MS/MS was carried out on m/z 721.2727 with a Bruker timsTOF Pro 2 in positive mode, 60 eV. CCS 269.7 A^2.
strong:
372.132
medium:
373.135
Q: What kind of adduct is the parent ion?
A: [2M+Na]+
Q: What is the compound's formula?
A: C15H19F4N3O2
Q: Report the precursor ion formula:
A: C30H38F8N6NaO4+
